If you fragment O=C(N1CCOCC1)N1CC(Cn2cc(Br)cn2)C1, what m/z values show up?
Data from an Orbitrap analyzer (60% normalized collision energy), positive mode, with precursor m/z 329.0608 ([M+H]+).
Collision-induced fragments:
42.0339:3[C2H4N+] 53.0386:2[C4H5+] 56.0131:2[C2H2NO+] 68.0494:3[C4H6N+] 70.0287:20[C3H4NO+] 79.0541:2 88.0756:4[C4H10NO+] 96.0443:10[C5H6NO+] 105.0698:9 114.0549:17[C5H8NO2+] 119.0602:6[C7H7N2+] 120.0681:3[C7H8N2+] 135.0804:23 158.9552:34[C4H4BrN2+] 183.1128:3[C9H15N2O2+] 198.9866:9[C7H8BrN2+] 241.9926:100[C8H9BrN3O+]
